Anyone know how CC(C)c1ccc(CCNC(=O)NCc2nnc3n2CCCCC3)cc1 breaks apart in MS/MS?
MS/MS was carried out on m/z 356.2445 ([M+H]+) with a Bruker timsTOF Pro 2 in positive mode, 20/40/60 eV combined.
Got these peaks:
mz: 96.0561; relInt: 9
mz: 96.0813; relInt: 5
mz: 138.1031; relInt: 10
mz: 150.1032; relInt: 100
mz: 167.1298; relInt: 69
mz: 193.1089; relInt: 51
mz: 356.2453; relInt: 26
Ion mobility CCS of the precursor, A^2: 186.7
